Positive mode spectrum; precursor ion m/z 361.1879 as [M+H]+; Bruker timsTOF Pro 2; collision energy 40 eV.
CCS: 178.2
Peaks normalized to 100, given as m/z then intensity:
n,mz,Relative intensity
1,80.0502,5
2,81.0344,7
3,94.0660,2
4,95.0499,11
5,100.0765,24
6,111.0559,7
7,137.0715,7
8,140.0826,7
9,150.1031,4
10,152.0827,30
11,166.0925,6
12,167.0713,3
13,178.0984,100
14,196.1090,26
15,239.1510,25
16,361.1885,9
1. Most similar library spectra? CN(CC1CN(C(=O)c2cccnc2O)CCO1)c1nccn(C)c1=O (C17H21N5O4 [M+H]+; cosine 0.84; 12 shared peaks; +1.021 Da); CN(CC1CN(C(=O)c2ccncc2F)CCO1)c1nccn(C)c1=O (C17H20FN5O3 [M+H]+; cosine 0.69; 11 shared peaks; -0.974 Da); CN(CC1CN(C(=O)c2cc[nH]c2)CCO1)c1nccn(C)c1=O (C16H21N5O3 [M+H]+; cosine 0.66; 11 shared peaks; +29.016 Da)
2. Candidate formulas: C18H24N4O4 (+2.4 ppm), C16H32ClF2O2P (+2.7 ppm), C23H24N2O2 (-8.8 ppm), C16H29F4O2P (-9.7 ppm); 57 CHNOPSFCl formulas within 10 ppm
3. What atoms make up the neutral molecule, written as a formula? C18H24N4O4
4. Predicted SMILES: CN(CC1CN(C(=O)CCc2ccoc2)CCO1)c1nccn(C)c1=O
5. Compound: 3-[({4-[3-(furan-3-yl)propanoyl]morpholin-2-yl}methyl)(methyl)amino]-1-methyl-1,2-dihydropyrazin-2-one
